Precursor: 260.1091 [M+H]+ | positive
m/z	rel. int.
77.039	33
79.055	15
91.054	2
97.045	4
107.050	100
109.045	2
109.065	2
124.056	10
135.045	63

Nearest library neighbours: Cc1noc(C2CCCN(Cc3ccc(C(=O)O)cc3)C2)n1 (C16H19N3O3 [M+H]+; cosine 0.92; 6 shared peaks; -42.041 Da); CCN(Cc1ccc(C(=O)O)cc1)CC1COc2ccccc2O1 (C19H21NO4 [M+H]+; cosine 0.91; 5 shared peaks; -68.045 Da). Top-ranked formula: C15H14FNO2. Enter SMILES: Cc1cc(O)cc(C(=O)Nc2ccc(C)c(F)c2)c1. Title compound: N-(3-fluoro-4-methylphenyl)-3-hydroxy-5-methylbenzamide. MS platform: Bruker timsTOF Pro 2. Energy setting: 40 eV. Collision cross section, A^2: 162.5.
